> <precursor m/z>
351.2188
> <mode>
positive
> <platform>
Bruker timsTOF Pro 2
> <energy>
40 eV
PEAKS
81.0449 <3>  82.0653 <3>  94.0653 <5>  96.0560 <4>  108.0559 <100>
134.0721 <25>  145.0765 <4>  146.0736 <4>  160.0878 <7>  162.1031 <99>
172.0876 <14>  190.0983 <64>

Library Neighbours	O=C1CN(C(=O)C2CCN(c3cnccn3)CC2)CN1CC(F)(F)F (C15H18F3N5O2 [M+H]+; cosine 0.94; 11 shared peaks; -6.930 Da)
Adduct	[M+H]+
Neutral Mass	350.2107
Formula	C21H26N4O
Fragments	190.0983 C10H12N3O+, 172.0876 C10H10N3+, 162.1031 C9H12N3+, 160.0878 C9H10N3+, 145.0765 C9H9N2+, 134.0721 C7H8N3+, 108.0559 C5H6N3+, 94.0653 C6H8N+
Rdbe	11
Groups	amide; benzene ring; piperidine
Smiles	O=C(C1CCN(c2cnccn2)CC1)N(CC1CCC1)c1ccccc1
